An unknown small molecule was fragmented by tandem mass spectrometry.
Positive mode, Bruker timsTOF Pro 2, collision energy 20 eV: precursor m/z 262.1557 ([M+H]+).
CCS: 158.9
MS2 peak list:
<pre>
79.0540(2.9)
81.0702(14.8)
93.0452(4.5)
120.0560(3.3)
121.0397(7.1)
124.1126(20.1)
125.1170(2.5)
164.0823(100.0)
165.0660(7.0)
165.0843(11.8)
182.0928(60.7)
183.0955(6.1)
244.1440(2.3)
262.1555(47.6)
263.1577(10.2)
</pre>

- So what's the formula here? C14H19N3O2
- Elucidated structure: Cc1cnc(C(=O)N2CCOC3(CCCC3)C2)cn1
